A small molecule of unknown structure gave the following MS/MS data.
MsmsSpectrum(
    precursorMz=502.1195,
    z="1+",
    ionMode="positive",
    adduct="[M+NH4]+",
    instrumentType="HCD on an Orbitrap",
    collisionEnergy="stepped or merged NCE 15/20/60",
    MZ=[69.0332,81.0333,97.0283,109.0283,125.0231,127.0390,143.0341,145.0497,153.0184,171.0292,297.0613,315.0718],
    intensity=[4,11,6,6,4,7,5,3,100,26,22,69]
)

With [M+NH4]+ as the ion type, we get M = 502.1195 - 18.0338 = 484.0857.
Searched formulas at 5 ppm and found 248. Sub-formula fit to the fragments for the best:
C15H17N8O9P +0.1 ppm, 100%
C22H14F6N2O4 -0.2 ppm, 100%
C23H23Cl2FO6 +0.2 ppm, 100%
C20H20O14 +0.8 ppm, 100%
Candidate C20H20O14 preferred (+0.8 ppm, RDBE 11); candidates such as C15H17N8O9P achieve the same coverage only with more heteroatom kinds.
Identify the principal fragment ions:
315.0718 C13H15O9+, loss of C7H9NO5
297.0613 C13H13O8+, loss of C7H11NO6
171.0292 C7H7O5+, loss of C13H17NO9
153.0184 C7H5O4+, loss of C13H19NO10
143.0341 C6H7O4+, loss of C14H17NO10
127.0390 C6H7O3+, loss of C14H17NO11
109.0283 C6H5O2+, loss of C14H19NO12
97.0283 C5H5O2+, loss of C15H19NO12
81.0333 C5H5O+, loss of C15H19NO13
Fragment-to-structure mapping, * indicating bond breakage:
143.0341 *CC1OC(*)C(O)C(O)C1O
NPClassifier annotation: Shikimates and Phenylpropanoids / Phenolic acids (C6-C1) / Gallotannins
These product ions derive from O=C(OCC1OC(OC(=O)c2cc(O)c(O)c(O)c2)C(O)C(O)C1O)c1cc(O)c(O)c(O)c1, molecular formula C20H20O14.
